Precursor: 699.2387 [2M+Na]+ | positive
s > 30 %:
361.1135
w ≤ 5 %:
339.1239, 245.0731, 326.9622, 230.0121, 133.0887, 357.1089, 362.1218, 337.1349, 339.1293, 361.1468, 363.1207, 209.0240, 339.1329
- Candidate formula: C17H17F3N2O2
- Which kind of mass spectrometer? Bruker timsTOF Pro 2
- Collision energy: 60 eV
- CCS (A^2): 248.7
